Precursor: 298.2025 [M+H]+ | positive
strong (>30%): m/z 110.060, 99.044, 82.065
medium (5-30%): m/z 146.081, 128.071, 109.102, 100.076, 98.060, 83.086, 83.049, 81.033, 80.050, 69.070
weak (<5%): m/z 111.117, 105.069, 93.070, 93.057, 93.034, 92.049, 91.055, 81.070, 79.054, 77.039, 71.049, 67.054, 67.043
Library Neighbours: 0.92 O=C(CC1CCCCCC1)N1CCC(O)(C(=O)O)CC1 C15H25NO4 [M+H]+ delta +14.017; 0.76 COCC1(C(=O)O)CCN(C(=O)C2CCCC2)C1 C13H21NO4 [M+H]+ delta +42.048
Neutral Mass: 297.1940
Candidate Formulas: C16H27NO4 (+4.1 ppm), C14H24FN5O (-4.3 ppm), C16H28ClN3 (-6.6 ppm), C10H28N5O3P (+7.6 ppm), C12H29FN3O2P (-9.8 ppm); 13 CHNOPSFCl formulas within 10 ppm
Formula: C16H27NO4
Groups: carboxylic acid, amide, alcohol, piperidine
Name: 1-[2-(4,4-dimethylcyclohexyl)acetyl]-4-hydroxypiperidine-4-carboxylic acid
Smiles: CC1(C)CCC(CC(=O)N2CCC(O)(C(=O)O)CC2)CC1
Instrument: Bruker timsTOF Pro 2
Collision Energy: 60 eV
Ccs: 177.2
